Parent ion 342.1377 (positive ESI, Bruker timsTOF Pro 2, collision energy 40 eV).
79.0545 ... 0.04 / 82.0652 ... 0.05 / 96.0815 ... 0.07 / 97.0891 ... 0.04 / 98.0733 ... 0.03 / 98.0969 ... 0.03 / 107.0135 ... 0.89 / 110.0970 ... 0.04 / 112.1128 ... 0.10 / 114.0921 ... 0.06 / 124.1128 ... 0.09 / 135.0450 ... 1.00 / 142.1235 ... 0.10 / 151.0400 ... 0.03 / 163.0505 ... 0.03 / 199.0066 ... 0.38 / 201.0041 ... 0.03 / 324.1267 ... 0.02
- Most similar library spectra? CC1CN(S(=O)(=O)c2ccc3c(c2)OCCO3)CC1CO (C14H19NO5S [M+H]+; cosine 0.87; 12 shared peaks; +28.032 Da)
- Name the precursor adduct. [M+H]+
- From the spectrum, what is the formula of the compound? C16H23NO5S
- Fragment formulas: 199.0066 C8H7O4S+; 135.0450 C8H7O2+; 107.0135 C6H3O2+
- What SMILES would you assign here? C(O)C1(CC)CCN(S(=O)(=O)c2cccc3c2OCCO3)CC1
